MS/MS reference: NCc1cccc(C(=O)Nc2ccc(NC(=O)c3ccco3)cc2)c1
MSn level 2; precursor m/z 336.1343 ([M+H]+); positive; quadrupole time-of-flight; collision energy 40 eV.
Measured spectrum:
# Major (> 30 %)
90.047	95.013	118.042	185.060	208.076	223.087	224.094	301.097	319.107
# Moderate (5–30 %)
81.034	128.062	129.070	133.040	157.066	180.081	196.076	233.071	245.107	251.081	318.098
CCS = 180.2
